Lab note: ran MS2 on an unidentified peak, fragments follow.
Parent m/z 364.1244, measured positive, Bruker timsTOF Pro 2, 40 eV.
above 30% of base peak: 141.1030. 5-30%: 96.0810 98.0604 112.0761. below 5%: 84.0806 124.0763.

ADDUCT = [M+H]+
NEUTRAL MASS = 363.1165
PRECURSOR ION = C16H19FN5O2S+
FRAGMENTS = 141.1030 C7H13N2O+; 112.0761 C6H10NO+; 98.0604 C5H8NO+; 96.0810 C6H10N+
FORMULA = C16H18FN5O2S
RDBE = 10
GROUPS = amide, tertiary amine, benzene ring, piperidine, aryl fluoride
SMILES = NC(=O)C1CCN(Cc2nnc(C(=O)Nc3ccc(F)cc3)s2)CC1
